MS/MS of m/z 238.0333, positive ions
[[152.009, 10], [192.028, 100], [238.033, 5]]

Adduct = [M+H]+
Neutral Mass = 237.0260
Candidate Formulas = C5H7F4NO5 (0.0 ppm), C11H8FNO2S (+0.2 ppm), C9H2F3N5 (-0.9 ppm), C6H11F4NS2 (-3.7 ppm), C8H9F2NO3S (-4.6 ppm); 7 CHNOPSFCl formulas within 5 ppm
Formula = C11H8FNO2S
Fragments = 192.028 C10H7FNS+
Neutral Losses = CH2O2 (formic acid (or H2O + CO)) to 192.028
Smiles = O=C(O)Cc1nc(-c2ccccc2F)cs1
Instrument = Orbitrap ID-X
Collision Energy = NCE 30%
